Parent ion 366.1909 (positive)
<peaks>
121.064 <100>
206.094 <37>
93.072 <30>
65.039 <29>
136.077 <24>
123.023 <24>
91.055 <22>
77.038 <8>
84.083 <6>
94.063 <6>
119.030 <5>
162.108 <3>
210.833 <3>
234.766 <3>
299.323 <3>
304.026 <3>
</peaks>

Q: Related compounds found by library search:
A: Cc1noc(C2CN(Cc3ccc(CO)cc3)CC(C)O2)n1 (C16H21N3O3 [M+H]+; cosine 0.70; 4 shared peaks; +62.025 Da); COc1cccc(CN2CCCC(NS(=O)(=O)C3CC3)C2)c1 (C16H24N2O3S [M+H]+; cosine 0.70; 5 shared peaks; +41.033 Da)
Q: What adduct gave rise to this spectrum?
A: [M+Na]+
Q: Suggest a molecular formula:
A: C18H25N5O2
Q: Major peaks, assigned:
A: 121.064 C8H9O+, 93.072 C7H9+, 91.055 C7H7+, 77.038 C6H5+, 65.039 C5H5+
Q: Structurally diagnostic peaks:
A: 91.055 = benzyl/tropylium, 77.038 = phenyl
Q: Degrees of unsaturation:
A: 9
Q: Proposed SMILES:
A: COc1ccccc1Cn1nnnc1N1CCOCC(C2CCC2)C1
Q: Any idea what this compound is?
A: 6-cyclobutyl-4-{1-[(2-methoxyphenyl)methyl]-1H-1,2,3,4-tetrazol-5-yl}-1,4-oxazepane
Q: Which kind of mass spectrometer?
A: Bruker timsTOF Pro 2
Q: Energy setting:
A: 40 eV
Q: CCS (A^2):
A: 189.9
